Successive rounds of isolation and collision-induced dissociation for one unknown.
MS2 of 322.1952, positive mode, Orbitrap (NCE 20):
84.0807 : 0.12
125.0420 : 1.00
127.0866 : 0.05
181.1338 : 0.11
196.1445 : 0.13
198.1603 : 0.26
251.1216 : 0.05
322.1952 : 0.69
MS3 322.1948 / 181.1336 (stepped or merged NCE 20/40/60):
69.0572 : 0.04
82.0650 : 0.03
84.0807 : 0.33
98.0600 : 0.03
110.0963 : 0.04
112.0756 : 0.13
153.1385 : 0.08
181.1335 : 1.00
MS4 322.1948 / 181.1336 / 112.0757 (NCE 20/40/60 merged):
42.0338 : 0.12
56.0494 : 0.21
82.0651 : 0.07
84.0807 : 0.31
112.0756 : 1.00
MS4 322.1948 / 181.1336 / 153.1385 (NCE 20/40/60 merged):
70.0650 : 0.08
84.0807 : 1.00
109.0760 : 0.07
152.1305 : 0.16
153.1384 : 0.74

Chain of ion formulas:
C17H28N3OS+, minus C7H11NS gives C10H17N2O+, minus C4H7N gives C6H10NO+
C17H28N3OS+, minus C7H11NS gives C10H17N2O+, minus CO gives C9H17N2+
adduct	[M+H]+
formula	C17H27N3OS
smiles	CCc1ccc(CNC(=O)N2CCCC(N3CCCC3)C2)s1
